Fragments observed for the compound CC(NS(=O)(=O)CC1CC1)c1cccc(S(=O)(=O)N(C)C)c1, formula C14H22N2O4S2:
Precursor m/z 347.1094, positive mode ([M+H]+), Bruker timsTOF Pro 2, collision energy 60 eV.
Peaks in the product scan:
above 30% of base peak	77.0394 [C6H5+] 79.0551 [C6H7+] 103.0549 [C8H7+] 105.0705 [C8H9+]
5-30%	91.0551 [C7H7+] 102.0470 [C8H6+]
below 5%	93.0702 115.0555 128.0624 129.0711
